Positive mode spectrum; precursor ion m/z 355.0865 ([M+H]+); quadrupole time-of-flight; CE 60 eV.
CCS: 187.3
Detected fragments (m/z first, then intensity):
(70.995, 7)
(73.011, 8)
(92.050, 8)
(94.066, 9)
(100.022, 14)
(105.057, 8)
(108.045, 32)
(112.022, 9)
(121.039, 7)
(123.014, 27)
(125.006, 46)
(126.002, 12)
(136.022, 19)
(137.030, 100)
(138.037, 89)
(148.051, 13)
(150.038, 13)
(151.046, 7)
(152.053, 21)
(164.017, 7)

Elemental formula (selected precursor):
C17H15N4O3S+
Key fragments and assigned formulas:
152.053 C8H10NS+; 138.037 C7H8NS+; 137.030 C7H7NS+
Anyone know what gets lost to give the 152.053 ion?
C9H5N3O3
Give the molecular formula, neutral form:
C17H14N4O3S
Determine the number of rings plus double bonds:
13
Which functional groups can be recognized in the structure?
amide, benzene ring, furan, imidazole, thiazole
Deduced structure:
Cc1ccc(-c2nc(C)c(C(=O)Nc3ccc4[nH]c(=O)[nH]c4c3)s2)o1
What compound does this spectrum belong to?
4-methyl-2-(5-methylfuran-2-yl)-N-(2-oxo-2,3-dihydro-1H-1,3-benzodiazol-5-yl)-1,3-thiazole-5-carboxamide
